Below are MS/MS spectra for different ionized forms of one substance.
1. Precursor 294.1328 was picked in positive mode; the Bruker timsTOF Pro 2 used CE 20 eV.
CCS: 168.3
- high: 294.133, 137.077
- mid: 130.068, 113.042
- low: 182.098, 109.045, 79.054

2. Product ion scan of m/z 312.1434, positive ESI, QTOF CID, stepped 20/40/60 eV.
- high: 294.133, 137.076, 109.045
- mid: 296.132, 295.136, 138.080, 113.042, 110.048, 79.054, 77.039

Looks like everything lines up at 311.1361 from 294.1328 as [M+H-H2O]+; 311.1361 from 312.1434 as [M+H]+ neutral.
FORMULA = C16H22FNO2S
FRAGMENTS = from the [M+H-H2O]+ precursor, 182.098 C10H13FNO+, 137.077 C9H10F+, 130.068 C6H12NS+, 113.042 C6H9S+
SMILES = O=C(NCC1(O)CCSCC1)C(C)(C)c1cccc(F)c1
